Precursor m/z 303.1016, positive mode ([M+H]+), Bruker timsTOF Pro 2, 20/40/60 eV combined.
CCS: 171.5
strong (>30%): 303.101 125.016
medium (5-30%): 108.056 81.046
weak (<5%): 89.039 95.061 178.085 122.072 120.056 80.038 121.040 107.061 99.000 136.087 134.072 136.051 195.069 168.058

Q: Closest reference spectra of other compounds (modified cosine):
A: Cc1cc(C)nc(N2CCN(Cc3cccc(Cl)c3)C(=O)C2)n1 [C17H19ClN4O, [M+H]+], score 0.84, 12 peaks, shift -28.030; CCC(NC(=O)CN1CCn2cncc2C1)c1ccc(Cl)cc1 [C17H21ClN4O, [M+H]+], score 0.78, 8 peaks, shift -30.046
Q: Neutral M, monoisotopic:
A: 302.0934
Q: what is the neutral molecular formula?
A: C15H15ClN4O
Q: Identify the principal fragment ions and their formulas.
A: 125.016 C7H6Cl+, 108.056 C5H6N3+, 81.046 C4H5N2+
Q: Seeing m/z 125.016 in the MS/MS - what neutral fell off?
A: C8H10N4O
Q: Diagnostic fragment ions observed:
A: 125.016 = chlorobenzyl
Q: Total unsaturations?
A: 10
Q: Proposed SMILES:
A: Clc1ccc(CN2CCN(c3cnccn3)CC2=O)cc1
